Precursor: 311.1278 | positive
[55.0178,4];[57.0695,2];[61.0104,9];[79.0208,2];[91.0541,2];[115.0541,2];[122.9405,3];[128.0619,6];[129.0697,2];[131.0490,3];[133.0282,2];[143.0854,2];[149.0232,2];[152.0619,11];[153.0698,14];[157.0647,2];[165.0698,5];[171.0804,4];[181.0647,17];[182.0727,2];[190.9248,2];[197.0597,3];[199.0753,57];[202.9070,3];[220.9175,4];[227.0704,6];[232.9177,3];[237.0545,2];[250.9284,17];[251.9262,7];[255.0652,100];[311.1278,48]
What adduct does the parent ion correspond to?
[M+H]+
Give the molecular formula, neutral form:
C19H18O4
Mass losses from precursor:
C4H8 (butene) to 255.0652
Structure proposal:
CCCCOc1ccc(-c2cc3ccc(O)cc3oc2=O)cc1
What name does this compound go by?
3-(4-butoxyphenyl)-7-hydroxychromen-2-one
MS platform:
Orbitrap ID-X, MSn scans merged into one pseudo-MS2
Which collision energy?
stepped or merged NCE 20/30/40/60
